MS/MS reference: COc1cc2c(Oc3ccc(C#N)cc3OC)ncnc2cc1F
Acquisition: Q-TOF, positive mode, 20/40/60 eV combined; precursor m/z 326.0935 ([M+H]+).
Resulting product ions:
113.0402(2.3)
124.0203(13.4)
125.0281(2.7)
139.0435(4.8)
140.0511(6.4)
151.0433(4.7)
152.0233(8.3)
167.0384(18.0)
177.0466(2.6) (C9H6FN2O+)
178.0500(7.6)
269.0386(2.2)
280.0527(4.0) (C15H7FN3O2+)
311.0711(8.9) (C16H10FN3O3+)
326.0958(100.0) (C17H13FN3O3+)
